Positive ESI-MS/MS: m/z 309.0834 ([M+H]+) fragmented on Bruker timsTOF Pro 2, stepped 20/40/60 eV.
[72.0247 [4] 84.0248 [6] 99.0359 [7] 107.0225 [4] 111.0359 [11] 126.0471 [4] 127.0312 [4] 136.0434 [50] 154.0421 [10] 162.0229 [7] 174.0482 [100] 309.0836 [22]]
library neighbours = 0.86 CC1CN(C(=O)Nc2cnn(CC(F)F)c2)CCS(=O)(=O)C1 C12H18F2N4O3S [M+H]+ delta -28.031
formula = C10H14F2N4O3S
precursor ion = C10H15F2N4O3S+
name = N-[1-(2,2-difluoroethyl)-1H-pyrazol-4-yl]-1,1-dioxo-1lambda6-thiomorpholine-4-carboxamide
smiles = O=C(Nc1cnn(CC(F)F)c1)N1CCS(=O)(=O)CC1
